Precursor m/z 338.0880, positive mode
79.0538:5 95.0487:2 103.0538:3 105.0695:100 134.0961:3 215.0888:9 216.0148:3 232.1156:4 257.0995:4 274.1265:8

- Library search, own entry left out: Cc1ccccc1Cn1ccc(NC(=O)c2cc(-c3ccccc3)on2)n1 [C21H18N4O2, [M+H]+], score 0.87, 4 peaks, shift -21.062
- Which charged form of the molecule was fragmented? [M+H]+
- Top-ranked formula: C16H19NO3S2
- What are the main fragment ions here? 216.0148 C8H10NO2S2+, 105.0695 C8H9+, 79.0538 C6H7+
- Predicted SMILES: CC(=O)c1ccc(CCNS(=O)(=O)Cc2cccc(C)c2)s1
- MS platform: Orbitrap ID-X
- CE: merged NCE 15/20/60
